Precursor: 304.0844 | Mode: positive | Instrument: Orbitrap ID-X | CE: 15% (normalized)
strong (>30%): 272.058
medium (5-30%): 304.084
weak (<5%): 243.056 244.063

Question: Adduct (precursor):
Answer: [M+H]+
Question: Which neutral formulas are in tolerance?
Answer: C12H18Cl2F3N (+0.9 ppm), C15H14ClN3O2 (-1.1 ppm), C13H10FN5O3 (+1.2 ppm), C11H12F3N5S (+1.9 ppm), C16H9N5O2 (+4.9 ppm); 22 CHNOPSFCl formulas within 5 ppm
Question: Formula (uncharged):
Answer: C15H14ClN3O2
Question: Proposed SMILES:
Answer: o1cccc1C(CNc1ncnc2ccc(Cl)cc12)OC
